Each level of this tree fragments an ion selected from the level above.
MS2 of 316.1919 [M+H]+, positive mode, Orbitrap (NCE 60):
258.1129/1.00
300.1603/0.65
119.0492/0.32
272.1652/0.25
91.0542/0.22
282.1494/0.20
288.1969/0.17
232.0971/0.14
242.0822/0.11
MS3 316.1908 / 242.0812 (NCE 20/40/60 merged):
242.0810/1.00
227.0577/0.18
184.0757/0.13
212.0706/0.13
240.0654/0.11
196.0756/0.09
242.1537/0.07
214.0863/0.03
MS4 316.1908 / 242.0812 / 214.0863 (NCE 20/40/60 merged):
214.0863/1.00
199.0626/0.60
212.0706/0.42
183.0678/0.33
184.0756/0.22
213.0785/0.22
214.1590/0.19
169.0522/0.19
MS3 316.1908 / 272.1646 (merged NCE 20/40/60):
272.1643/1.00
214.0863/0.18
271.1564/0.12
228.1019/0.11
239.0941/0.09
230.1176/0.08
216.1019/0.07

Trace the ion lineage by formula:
C19H26NO3+, minus C5H14 gives C14H12NO3+, minus CO gives C13H12NO2+
C19H26NO3+, minus C2H4O gives C17H22NO2+
Formula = C19H25NO3
Smiles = c1(OC)cc2c(cc1OC)CCN1CC(CC(C)C)C(=O)C=C21
